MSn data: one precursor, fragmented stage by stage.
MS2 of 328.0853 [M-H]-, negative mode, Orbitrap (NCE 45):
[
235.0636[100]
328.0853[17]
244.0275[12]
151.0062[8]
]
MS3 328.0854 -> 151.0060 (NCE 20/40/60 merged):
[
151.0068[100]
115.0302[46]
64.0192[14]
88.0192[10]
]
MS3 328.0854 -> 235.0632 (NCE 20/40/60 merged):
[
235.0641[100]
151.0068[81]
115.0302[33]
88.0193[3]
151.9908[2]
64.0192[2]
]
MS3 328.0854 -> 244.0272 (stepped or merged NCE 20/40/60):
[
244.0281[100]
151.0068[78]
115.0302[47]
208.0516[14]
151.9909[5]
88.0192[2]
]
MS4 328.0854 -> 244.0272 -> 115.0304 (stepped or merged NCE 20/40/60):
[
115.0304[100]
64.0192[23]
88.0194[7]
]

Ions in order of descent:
C17H15ClN3O2- -(C5H8O)-> C12H7ClN3O-
Q: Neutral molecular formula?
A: C17H16ClN3O2
Q: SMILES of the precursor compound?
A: CCCCC(=O)Nc1ccc(-c2nc3ncccc3o2)c(Cl)c1
